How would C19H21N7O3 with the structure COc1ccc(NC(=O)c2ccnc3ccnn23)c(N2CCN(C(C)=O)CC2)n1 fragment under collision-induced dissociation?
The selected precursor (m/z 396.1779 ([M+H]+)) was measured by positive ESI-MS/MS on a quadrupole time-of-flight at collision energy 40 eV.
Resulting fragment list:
- S (over 30%): 192.0775, 235.1201, 293.1156, 311.1257, 354.1682
- M (5 to 30%): 112.0766, 120.0566, 148.0513, 150.0673, 177.0544, 217.1096, 234.0882, 267.0999, 268.0929, 296.1033, 336.1578
